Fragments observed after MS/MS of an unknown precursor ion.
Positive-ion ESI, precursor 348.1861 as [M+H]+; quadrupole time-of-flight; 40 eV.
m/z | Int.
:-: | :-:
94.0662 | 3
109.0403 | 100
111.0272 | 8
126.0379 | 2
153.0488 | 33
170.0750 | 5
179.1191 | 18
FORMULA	C17H25N5OS
SMILES	CCC(CC)n1ncc(C(=O)NC2CCc3nc(N)sc3C2)c1C
